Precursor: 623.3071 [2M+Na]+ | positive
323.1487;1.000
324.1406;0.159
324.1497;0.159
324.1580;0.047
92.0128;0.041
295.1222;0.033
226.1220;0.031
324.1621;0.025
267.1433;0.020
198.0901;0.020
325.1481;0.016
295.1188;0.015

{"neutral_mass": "300.1586", "formula": "C16H20N4O2", "fragments": "323.1487 C16H20N4NaO2+", "smiles": "c1(OCC)ccccc1C1CCN(C(=O)c2c[nH]nn2)CC1", "instrument": "Bruker timsTOF Pro 2", "collision_energy": "60 eV", "ccs": "268.3"}
